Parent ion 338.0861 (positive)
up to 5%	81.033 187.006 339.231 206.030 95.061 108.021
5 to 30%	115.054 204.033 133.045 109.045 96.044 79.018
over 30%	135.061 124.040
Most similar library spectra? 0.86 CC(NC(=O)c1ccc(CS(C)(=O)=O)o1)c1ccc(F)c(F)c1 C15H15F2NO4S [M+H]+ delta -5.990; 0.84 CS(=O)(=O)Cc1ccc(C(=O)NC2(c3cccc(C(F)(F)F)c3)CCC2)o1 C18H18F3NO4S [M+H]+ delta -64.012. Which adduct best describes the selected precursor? [M+H]+. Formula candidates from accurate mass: C16H16FNO4S (+1.2 ppm), C14H18F3NOS2 (+1.9 ppm), C12H16FNO9 (-6.2 ppm), C9H17ClN7O3P (-9.1 ppm); 82 CHNOPSFCl formulas within 10 ppm. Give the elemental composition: C16H16FNO4S. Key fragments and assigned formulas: 204.033 C7H10NO4S+, 135.061 C9H8F+, 133.045 C9H6F+, 124.040 C6H6NO2+, 115.054 C9H7+. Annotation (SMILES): C(c1ccc(C(=O)NC2CCc3c(F)cccc32)o1)S(C)(=O)=O. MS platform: Bruker timsTOF Pro 2. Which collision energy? 20/40/60 eV combined. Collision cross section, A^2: 178.2.
